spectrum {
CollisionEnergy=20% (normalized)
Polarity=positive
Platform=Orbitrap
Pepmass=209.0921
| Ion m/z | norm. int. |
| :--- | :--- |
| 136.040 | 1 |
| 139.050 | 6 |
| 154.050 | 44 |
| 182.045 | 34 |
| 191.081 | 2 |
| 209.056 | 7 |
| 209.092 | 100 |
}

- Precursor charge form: [M+H]+
- Neutral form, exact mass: 208.0848
- Formula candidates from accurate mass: C10H12N2O3 (+0.2 ppm), C8H14F2N2S (+1.2 ppm), C5H13ClN6O (+4.3 ppm)
- From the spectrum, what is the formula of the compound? C10H12N2O3
- Which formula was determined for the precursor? C10H13N2O3+
- Any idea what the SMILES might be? Cc1nc(C(=O)N(C)C)ccc1C(=O)O
- Library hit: 6-(dimethylcarbamoyl)-2-methylpyridine-3-carboxylic acid
